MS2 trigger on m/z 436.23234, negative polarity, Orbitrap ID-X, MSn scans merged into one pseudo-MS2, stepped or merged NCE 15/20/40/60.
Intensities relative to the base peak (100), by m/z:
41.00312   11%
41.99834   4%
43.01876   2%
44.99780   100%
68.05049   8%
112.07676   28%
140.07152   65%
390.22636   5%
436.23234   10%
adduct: [M+HCOO]-
formula: C22H33NO5
smiles: CC(=O)NC(C(=O)OC1CCC(C)(C)C2CC=C3C(=O)OCC3C12C)C(C)C
name: Berkedrimane A
reported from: Penicillium solitum
